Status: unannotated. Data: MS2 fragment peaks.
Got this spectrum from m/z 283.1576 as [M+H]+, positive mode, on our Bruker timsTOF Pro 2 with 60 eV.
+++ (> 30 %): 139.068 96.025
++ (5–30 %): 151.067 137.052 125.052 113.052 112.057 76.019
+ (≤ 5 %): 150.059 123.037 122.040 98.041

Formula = C13H19FN4O2
Rdbe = 6
Groups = amide; tertiary amine; aniline nitrogen; pyridine; morpholine; aryl fluoride
Smiles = CN(CC(N)=O)CC1CN(c2ccc(F)cn2)CCO1
